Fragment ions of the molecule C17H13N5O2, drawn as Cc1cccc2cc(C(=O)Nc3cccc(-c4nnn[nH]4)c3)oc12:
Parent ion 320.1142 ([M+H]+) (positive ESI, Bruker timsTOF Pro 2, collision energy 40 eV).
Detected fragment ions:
159.0445 ... 100
103.0545 ... 26
117.0452 ... 11
105.0702 ... 11
90.0341 ... 9
132.0558 ... 7
105.0448 ... 5
133.0635 ... 2
CCS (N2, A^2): 181.7
